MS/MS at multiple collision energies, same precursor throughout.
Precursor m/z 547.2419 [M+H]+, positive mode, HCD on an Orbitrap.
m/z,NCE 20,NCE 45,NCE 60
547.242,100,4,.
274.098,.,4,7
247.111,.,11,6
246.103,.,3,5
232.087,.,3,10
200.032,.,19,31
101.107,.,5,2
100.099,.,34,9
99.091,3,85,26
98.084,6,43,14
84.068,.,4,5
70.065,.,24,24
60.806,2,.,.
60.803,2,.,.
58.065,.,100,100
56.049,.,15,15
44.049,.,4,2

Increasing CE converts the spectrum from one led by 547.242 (C30H30F3N6O+) to one led by 58.065 (C3H8N+).
Formula	C30H29F3N6O
Smiles	c1(CC)ccc(C(=O)Nc2cc(CN3CCN(C)CC3)cc(C(F)(F)F)c2)cc1C#Cc1cnc2ccnn2c1
